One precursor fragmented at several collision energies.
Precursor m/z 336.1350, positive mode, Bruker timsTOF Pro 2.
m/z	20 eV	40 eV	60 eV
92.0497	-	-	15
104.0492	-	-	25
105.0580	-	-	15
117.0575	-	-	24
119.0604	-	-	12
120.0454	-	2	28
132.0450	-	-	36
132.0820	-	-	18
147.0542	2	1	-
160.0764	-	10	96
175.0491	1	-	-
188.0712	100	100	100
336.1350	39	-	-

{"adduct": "[M+H]+", "fragments": "188.0712 C11H10NO2+, 160.0764 C10H10NO+, 132.0820 C9H10N+, 132.0450 C8H6NO+, 120.0454 C7H6NO+, 119.0604 C7H7N2+, 117.0575 C8H7N+, 105.0580 C7H7N+", "formula": "C19H17N3O3", "smiles": "O=C1CN(C(=O)c2ccc(N3CCCC3=O)cc2)c2ccccc2N1"}
